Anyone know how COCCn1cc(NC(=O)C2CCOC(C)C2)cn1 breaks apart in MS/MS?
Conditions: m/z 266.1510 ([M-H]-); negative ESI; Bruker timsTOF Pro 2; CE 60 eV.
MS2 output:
- high: 108.0200 [C4H2N3O-]
- mid: 93.0341 [C6H5O-],94.0423 [C4H4N3-]
- low: 109.0653 [C7H9O-],136.0517 [C6H6N3O-]
Collision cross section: 169.9
